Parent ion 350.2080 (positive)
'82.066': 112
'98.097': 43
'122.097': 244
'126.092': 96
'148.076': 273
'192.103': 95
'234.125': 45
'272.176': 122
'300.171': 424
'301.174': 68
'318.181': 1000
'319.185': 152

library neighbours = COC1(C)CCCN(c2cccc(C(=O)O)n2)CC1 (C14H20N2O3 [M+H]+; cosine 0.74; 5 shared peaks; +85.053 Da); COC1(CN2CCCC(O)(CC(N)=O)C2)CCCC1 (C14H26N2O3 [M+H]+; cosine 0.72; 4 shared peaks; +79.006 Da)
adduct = [M+H]+
neutral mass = 349.2002
candidate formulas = C18H27N3O4 (+1.6 ppm), C12H28N7O3P (+4.6 ppm), C19H28FN3S (+5.5 ppm), C18H27F4NO (-6.2 ppm); 29 CHNOPSFCl formulas within 10 ppm
formula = C18H27N3O4
fragments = 318.181 C17H24N3O3+, 300.171 C17H22N3O2+, 272.176 C16H22N3O+, 192.103 C11H14NO2+, 148.076 C9H10NO+, 126.092 C7H12NO+, 122.097 C8H12N+, 82.066 C5H8N+
groups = amide; alcohol; methoxy; piperidine
smiles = C1CCC(OC)(c2noc(CC3CCN(C(=O)C(O)C=C)CC3)n2)C1
instrument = Bruker timsTOF Pro 2
collision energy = stepped 20/40/60 eV
ccs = 176.1
